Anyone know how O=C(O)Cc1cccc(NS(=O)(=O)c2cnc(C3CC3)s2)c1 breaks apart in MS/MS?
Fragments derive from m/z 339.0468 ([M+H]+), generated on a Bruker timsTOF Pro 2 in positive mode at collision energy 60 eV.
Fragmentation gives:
large [above 30% of base peak]: 80.0503, 97.0114, 106.0659 [C7H8N+], 124.0218 [C6H6NS+], 125.0297 [C6H7NS+]
medium [5-30%]: 68.0501, 77.0394 [C6H5+], 91.0548 [C7H7+], 93.0584 [C6H7N+], 94.0663 [C6H8N+], 98.0066 [C4H4NS+], 98.0191, 110.0065 [C5H4NS+], 118.0656 [C8H8N+], 128.0498, 130.0655, 135.0266, 151.0625, 161.0293, 162.0377
